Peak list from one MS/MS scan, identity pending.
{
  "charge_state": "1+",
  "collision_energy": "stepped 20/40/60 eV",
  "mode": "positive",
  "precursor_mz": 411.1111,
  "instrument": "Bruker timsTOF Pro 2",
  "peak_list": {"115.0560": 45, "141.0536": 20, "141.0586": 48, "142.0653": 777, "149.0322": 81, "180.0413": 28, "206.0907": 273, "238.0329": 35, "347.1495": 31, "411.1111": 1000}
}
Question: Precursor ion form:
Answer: [M+Na]+
Question: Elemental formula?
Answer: C18H20N4O4S
Question: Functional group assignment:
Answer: sulfonamide; benzene ring; pyridine; morpholine
Question: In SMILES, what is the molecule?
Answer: CCc1nnc(C2CN(S(=O)(=O)Cc3cccc4cccnc34)CCO2)o1
Question: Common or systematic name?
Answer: 8-({[2-(5-ethyl-1,3,4-oxadiazol-2-yl)morpholin-4-yl]sulfonyl}methyl)quinoline
